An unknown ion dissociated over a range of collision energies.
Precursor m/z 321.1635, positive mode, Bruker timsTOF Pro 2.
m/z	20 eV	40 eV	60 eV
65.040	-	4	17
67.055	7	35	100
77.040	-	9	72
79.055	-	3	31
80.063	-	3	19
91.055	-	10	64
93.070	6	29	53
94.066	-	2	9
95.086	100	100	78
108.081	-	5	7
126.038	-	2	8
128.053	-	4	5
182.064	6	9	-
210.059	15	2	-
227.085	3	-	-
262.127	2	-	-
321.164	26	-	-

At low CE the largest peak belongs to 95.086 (C7H11+); by high CE, 67.055 (C5H7+) is largest.
{"adduct": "[M+H]+", "formula": "C17H24N2O2S", "smiles": "O=C(CSCc1noc2c1CCCC2)NC(C1CC1)C1CC1"}
